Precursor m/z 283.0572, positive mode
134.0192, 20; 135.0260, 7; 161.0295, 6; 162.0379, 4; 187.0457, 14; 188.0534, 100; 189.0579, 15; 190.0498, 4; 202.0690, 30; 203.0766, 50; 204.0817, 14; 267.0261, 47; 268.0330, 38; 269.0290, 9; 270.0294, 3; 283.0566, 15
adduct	[M+H]+
neutral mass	282.0497
formula	C12H14N2O2S2
smiles	CC(C)c1nc(-c2ccc(S(N)(=O)=O)cc2)cs1
instrument	Bruker timsTOF Pro 2
collision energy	40 eV
ccs	168.7
